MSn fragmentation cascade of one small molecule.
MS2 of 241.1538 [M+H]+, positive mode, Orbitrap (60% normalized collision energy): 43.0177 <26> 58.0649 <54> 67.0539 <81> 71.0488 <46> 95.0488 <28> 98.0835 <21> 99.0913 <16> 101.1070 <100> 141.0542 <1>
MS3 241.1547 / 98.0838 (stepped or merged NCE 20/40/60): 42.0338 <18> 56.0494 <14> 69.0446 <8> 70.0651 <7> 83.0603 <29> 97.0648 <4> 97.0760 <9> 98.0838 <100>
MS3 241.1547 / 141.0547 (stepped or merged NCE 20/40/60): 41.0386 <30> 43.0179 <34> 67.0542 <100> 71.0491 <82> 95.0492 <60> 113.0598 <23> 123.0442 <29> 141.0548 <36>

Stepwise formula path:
C12H21N2O3+, minus C7H11O3 gives C5H10N2+
C12H21N2O3+, minus C5H12N2 gives C7H9O3+
{"formula": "C12H20N2O3", "smiles": "O=C(O)C1C(C(=O)N2CCN(C)CC2)C1(C)C"}
